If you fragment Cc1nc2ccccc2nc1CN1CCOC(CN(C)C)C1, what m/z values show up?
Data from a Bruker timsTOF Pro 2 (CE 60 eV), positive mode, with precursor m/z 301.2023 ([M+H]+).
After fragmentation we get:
Strong, >30%: 130.066 / 156.069 / 157.076
Medium, 5-30%: 92.050 / 103.055 / 104.051 / 116.051 / 118.053 / 129.046 / 129.056 / 131.060 / 142.053 / 143.062 / 155.060 / 159.092
